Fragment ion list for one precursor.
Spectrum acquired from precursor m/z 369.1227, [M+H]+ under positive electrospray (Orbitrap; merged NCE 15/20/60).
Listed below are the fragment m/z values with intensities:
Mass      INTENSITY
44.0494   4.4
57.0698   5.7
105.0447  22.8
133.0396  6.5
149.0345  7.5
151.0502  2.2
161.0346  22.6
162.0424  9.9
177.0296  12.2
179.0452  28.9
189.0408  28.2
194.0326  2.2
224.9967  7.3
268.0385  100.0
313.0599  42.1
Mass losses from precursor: C4H8 (butene) to 313.0599. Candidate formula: C15H20N4O5S. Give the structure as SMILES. C(C)(C)(C)NC(=O)C(C)NS(=O)(=O)c1ccc2[nH]c(=O)c(=O)[nH]c2c1.
